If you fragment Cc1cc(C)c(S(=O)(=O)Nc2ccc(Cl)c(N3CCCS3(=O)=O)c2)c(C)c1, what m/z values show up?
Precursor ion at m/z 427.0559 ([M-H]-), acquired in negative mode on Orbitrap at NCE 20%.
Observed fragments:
m/z	335.0626	427.0560
Height	9	100
ann	C16H16ClN2O2S-	C18H20ClN2O4S2-
